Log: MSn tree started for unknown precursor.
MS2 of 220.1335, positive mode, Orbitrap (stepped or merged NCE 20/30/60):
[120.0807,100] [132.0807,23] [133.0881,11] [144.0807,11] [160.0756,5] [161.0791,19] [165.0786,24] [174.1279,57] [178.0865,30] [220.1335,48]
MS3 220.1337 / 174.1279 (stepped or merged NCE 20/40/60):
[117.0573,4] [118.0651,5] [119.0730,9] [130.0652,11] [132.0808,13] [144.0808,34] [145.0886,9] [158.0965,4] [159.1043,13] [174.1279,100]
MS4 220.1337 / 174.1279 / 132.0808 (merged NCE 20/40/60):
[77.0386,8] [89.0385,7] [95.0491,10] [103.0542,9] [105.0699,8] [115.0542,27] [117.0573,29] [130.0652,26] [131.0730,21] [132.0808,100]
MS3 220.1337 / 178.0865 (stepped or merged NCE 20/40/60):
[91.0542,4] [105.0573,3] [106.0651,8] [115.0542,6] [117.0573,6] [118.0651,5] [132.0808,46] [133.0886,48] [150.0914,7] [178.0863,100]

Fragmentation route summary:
C13H18NO2+, minus CH2O2 gives C12H16N+, minus C3H6 gives C9H10N+
C13H18NO2+, minus C3H6 gives C10H12NO2+
{"adduct": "[M+H]+", "formula": "C13H17NO2", "class": "Phenylpropanoids and polyketides > Phenylpropanoic acids", "smiles": "C=C(C)CNc1ccc(C(C)C(=O)O)cc1", "name": "alminoprofen"}
